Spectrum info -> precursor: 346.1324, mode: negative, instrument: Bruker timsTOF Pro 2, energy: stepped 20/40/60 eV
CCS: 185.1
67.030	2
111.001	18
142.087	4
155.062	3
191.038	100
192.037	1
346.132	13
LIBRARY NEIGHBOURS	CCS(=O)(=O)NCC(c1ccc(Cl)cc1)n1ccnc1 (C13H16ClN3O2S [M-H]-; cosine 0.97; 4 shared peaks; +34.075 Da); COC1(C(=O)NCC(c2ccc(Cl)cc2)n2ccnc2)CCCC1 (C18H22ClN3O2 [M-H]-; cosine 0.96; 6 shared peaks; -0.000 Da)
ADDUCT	[M-H]-
CANDIDATE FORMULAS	C17H22N3O3P (-0.6 ppm), C18H22ClN3O2 (-1.1 ppm), C17H27Cl2NO2 (-6.4 ppm), C10H25N3O8S (+9.9 ppm); 64 CHNOPSFCl formulas within 10 ppm
FORMULA	C18H22ClN3O2
SMILES	O=C(CCC1CCOC1)NCC(c1ccc(Cl)cc1)n1ccnc1
